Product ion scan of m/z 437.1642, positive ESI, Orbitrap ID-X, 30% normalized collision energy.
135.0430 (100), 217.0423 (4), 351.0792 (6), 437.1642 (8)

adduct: [M+H]+
formula: C23H24N4O3S
fragments: 217.0423 C11H9N2OS+
smiles: O=C(Cc1csc(Nc2ccccc2)n1)N1CCN(Cc2ccc3c(c2)OCO3)CC1
